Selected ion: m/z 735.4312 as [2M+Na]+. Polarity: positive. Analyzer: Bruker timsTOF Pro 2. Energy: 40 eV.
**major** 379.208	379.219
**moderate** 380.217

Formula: C20H28N4O2
